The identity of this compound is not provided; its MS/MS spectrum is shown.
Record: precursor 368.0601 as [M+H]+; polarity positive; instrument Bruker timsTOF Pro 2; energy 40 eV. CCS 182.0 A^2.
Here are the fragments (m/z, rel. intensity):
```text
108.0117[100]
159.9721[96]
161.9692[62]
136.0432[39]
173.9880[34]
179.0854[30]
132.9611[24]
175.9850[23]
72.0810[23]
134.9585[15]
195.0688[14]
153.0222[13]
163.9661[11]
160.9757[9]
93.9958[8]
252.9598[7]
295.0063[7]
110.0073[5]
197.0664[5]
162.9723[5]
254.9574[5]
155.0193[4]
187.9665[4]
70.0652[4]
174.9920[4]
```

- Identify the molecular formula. C13H19Cl2N3O3S
- Groups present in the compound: amide, sulfonamide, benzene ring, aryl chloride
- Give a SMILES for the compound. CCCN(CC(=O)Nc1cc(Cl)ccc1Cl)S(=O)(=O)N(C)C
